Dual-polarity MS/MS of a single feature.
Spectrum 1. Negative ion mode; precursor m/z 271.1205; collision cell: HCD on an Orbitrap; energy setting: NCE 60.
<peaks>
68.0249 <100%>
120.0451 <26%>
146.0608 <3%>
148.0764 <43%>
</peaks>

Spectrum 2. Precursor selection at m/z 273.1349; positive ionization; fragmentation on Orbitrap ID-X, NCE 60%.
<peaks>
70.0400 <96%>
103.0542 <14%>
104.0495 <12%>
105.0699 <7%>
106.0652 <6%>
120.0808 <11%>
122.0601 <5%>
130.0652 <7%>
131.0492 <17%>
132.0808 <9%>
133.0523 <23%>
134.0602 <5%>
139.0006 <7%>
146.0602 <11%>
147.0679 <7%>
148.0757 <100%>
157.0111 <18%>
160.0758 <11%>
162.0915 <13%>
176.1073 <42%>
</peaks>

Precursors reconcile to 272.1278 from 271.1205 as [M-H]-; 272.1276 from 273.1349 as [M+H]+.
Give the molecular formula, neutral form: C14H16N4O2
Fragment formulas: from the [M+H]+ precursor, 176.1073 C11H14NO+, 148.0757 C9H10NO+, 133.0523 C8H7NO+, 131.0492 C9H7O+, 70.0400 C2H4N3+
Give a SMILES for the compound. CC(C(=O)N1CCCc2cccc(O)c21)n1cncn1
What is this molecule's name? 1-(8-hydroxy-1,2,3,4-tetrahydroquinolin-1-yl)-2-(1H-1,2,4-triazol-1-yl)propan-1-one
